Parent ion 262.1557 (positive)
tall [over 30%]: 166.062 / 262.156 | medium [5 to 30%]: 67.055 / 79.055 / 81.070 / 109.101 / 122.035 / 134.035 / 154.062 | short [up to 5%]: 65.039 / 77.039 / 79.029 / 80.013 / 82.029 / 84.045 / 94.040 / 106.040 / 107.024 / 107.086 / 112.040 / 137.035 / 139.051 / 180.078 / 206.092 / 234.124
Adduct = [M+H]+
Neutral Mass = 261.1477
Candidate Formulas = C14H19N3O2 (+2.7 ppm), C12H24NO3P (-3.7 ppm), C13H24ClNO2 (-4.3 ppm), C9H20ClN7 (+5.9 ppm); 8 CHNOPSFCl formulas within 10 ppm
Formula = C14H19N3O2
Fragments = 166.062 C7H8N3O2+, 154.062 C6H8N3O2+, 109.101 C8H13+, 81.070 C6H9+, 67.055 C5H7+
Smiles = c1nc(N2CCCC2C2CCC2)ncc1C(=O)OC
Instrument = Bruker timsTOF Pro 2
Collision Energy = 20/40/60 eV combined
Ccs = 161.0
